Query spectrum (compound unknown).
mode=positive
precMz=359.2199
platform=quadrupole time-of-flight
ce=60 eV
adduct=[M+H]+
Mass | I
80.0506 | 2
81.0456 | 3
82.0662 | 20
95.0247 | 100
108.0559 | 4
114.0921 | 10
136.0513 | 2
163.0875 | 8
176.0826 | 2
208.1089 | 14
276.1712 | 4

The [M+H]+ assignment implies a neutral mass of 359.2199 - 1.0073 = 358.2126 Da.
Within 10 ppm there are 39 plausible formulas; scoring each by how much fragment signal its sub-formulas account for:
C15H27FN6O3 -0.7 ppm, 97%
C16H31N4O3P -2.1 ppm, 96%
C18H26N6O2 +2.5 ppm, 100%
C15H30N6O2S -6.9 ppm, 96%
Fragments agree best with C18H26N6O2, which has 9 rings plus double bonds and a +2.5 ppm error.
Formulas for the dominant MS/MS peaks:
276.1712 C15H22N3O2+, loss of C3H5N3
208.1089 C10H14N3O2+, loss of C8H13N3
163.0875 C9H11N2O+, loss of C9H16N4O
114.0921 C6H12NO+, loss of C12H15N5O
108.0559 C5H6N3+, loss of C13H21N3O2
95.0247 C4H3N2O+, loss of C14H24N4O
82.0662 C5H8N+, loss of C13H19N5O2
Confirmed: COC1CC(Cn2ccc(N)n2)N(C(=O)c2ccn(C3CCCC3)n2)C1 (C18H26N6O2).
